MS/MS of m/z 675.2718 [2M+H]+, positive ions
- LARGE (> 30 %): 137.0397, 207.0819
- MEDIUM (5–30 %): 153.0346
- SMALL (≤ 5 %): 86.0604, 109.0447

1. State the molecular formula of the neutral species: C17H20FNO5
2. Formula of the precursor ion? C34H41F2N2O10+
3. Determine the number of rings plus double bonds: 8
4. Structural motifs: carboxylic acid; amide; benzene ring; morpholine; aryl fluoride
5. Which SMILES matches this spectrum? O=C(O)C1COCCN1C(=O)c1ccc(F)c(COCC2CC2)c1
6. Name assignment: 4-{3-[(cyclopropylmethoxy)methyl]-4-fluorobenzoyl}morpholine-3-carboxylic acid
7. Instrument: Bruker timsTOF Pro 2
8. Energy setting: 60 eV
9. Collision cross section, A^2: 248.5
